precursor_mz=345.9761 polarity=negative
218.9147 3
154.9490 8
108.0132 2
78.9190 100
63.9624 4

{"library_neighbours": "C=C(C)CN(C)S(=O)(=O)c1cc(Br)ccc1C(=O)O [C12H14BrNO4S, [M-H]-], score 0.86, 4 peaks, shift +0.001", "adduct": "[M-H]-", "neutral_mass": "346.9827", "formula": "C12H14BrNO4S", "precursor_ion": "C12H13BrNO4S-", "groups": "carboxylic acid; sulfonamide; benzene ring; aryl bromide", "smiles": "CCN(C1CC1)S(=O)(=O)c1ccc(C(=O)O)cc1Br", "instrument": "Bruker timsTOF Pro 2", "collision_energy": "60 eV", "ccs": "233.4"}
